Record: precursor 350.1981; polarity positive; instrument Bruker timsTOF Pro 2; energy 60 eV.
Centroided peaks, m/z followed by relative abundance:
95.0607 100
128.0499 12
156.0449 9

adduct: [M+H]+
formula: C20H23N5O
groups: amide, tertiary amine, benzene ring, pyridine, pyrazole
smiles: Cn1cc(CN2CCCN(C(=O)c3cccc4cccnc34)CC2)cn1
